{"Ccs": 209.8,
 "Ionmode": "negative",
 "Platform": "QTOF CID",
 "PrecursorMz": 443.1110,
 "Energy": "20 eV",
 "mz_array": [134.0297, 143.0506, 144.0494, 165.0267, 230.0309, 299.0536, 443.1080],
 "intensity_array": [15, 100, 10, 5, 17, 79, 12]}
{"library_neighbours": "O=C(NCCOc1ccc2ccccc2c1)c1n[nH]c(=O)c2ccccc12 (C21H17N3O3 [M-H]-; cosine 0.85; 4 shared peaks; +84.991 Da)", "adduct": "[M-H]-", "candidate_formulas": "C22H24N2O4S2 (+1.2 ppm), C20H27ClFN2O2PS (-4.7 ppm), C17H14F2N10O3 (-8.0 ppm), C14H26Cl2F4N4OS (+9.5 ppm); 305 CHNOPSFCl formulas within 10 ppm", "formula": "C22H24N2O4S2", "fragments": "230.0309 C9H12NO2S2-; 165.0267 C8H7NOS-; 143.0506 C10H7O-; 134.0297 C4H8NO2S-", "smiles": "O=C(Cc1ccc(S(=O)(=O)N2CCCC2)s1)NCCOc1ccc2ccccc2c1"}
